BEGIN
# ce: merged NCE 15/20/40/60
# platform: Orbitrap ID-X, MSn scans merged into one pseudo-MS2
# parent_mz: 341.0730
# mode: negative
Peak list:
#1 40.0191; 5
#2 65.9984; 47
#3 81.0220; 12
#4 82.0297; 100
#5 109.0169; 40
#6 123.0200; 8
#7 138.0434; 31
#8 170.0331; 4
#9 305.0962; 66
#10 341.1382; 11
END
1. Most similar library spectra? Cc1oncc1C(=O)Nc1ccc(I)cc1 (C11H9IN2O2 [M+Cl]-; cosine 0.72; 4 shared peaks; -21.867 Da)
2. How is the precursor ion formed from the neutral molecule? [M+Cl]-
3. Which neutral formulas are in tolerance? C13H20F2N2S2 (0.0 ppm), C15H18N2O3S (-0.7 ppm), C10H19ClN6OS (+2.1 ppm), C8H21ClFN4O3P (+4.0 ppm); 28 CHNOPSFCl formulas within 5 ppm
4. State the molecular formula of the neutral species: C15H18N2O3S
5. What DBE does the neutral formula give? 8
6. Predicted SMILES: Cc1oncc1C(=O)NCC1(c2cccs2)CCOCC1
